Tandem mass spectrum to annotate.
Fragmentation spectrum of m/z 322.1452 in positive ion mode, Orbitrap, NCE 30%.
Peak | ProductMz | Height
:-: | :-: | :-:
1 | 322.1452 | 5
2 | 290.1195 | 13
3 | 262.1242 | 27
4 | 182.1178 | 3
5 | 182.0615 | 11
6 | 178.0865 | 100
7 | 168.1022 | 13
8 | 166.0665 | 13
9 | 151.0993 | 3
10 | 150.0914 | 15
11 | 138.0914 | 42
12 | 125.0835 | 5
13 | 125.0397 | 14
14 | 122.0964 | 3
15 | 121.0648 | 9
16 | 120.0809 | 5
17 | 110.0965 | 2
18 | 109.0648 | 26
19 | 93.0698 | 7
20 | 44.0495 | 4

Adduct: [M+H]+
Neutral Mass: 321.1376
Precursor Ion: C17H21FNO4+
Fragments: 262.1242 C15H17FNO2+, 178.0865 C10H12NO2+, 150.0914 C9H12NO+, 138.0914 C8H12NO+, 109.0648 C7H9O+
Formula: C17H20FNO4
Rdbe: 8
Groups: ester; amide; methoxy; benzene ring; piperidine; aryl fluoride
Smiles: COC(=O)C1CC12CCN(C(=O)COc1ccc(F)cc1)CC2
